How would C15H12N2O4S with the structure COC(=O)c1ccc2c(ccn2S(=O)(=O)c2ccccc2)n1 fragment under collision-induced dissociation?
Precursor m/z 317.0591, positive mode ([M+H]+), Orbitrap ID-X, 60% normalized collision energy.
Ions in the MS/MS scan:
+++ [> 30 %] | 95.049; 275.049; 141.000; 105.045; 193.076; 125.005
++ [5–30 %] | 77.038; 192.068
